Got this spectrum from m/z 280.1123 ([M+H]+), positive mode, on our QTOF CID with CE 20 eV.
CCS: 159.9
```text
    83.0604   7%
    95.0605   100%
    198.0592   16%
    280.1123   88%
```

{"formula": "C13H17N3O2S", "rdbe": "7", "smiles": "Cc1ccc(NCc2ccnn2C)cc1S(C)(=O)=O"}
